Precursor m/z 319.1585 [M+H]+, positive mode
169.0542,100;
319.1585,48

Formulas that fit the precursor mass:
C16H22N4OS (-0.7 ppm), C14H24FN2O3P (+1.2 ppm), C13H20F2N4O3 (+2.8 ppm), C9H19FN10S (+4.2 ppm), C13H23FN4O2S (-4.2 ppm); 17 CHNOPSFCl formulas within 5 ppm
From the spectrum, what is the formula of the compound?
C16H22N4OS
Putative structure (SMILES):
Cc1ccc(C(C)C)c(OCCSc2nc(N)cc(N)n2)c1
MS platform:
Orbitrap ID-X
Energy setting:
NCE 20%
